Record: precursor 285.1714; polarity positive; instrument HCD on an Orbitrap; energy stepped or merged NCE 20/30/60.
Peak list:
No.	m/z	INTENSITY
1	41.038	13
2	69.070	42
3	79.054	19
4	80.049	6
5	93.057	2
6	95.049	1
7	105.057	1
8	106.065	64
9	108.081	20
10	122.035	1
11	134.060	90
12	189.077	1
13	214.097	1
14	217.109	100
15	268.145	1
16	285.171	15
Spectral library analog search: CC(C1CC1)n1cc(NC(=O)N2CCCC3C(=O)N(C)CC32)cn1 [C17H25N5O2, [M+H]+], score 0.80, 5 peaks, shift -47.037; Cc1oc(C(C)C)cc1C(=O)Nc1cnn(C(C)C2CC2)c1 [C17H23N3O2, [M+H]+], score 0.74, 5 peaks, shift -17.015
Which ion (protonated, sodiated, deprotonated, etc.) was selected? [M+H]+
What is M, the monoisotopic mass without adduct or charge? 284.1637
What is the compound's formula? C16H20N4O
Annotate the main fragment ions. 217.109 C11H13N4O+; 134.060 C8H8NO+; 108.081 C7H10N+; 106.065 C7H8N+; 80.049 C5H6N+; 69.070 C5H9+; 41.038 C3H5+
Report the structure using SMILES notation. CC(C1CC1)n1cc(NC(=O)c2cc[nH]c2C2CC2)cn1
